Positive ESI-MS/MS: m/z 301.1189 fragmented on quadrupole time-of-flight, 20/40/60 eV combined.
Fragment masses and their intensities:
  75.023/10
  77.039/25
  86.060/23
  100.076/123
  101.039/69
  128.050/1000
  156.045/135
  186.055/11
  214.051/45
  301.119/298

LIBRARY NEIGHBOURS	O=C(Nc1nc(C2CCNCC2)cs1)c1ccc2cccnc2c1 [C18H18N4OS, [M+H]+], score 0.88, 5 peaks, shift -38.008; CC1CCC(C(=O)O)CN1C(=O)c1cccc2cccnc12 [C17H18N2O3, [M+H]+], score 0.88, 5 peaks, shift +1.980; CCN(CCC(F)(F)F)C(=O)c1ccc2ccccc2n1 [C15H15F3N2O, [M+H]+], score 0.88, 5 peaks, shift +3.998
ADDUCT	[M+H]+
FORMULA	C16H16N2O4
RDBE	10
GROUPS	ester; amide; benzene ring; pyridine; morpholine
SMILES	O=C(OCC(=O)N1CCOCC1)c1ccc2ccccc2n1
NAME	2-(morpholin-4-yl)-2-oxoethyl quinoline-2-carboxylate
